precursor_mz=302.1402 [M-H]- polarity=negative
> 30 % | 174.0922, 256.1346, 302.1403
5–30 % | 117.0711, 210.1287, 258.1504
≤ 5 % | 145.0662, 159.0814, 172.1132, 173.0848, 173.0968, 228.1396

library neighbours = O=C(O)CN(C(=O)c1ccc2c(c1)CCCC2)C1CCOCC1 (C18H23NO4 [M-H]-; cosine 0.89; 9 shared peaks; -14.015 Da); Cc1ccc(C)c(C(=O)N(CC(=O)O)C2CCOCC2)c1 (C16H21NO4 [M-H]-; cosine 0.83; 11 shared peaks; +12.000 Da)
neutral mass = 303.1471
formula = C17H21NO4
fragments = 258.1504 C16H20NO2-; 256.1346 C16H18NO2-; 210.1287 C15H16N-; 174.0922 C11H12NO-; 117.0711 C9H9-
groups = carboxylic acid; amide; benzene ring
smiles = O=C(O)CN(C(=O)c1ccc2c(c1)CCC2)C1CCOCC1
instrument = Bruker timsTOF Pro 2
collision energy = 20 eV
ccs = 180.7
